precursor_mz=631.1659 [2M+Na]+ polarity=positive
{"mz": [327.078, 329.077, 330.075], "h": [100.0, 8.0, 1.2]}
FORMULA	C15H16N2O3S
INSTRUMENT	Bruker timsTOF Pro 2
COLLISION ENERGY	stepped 20/40/60 eV
CCS	243.7
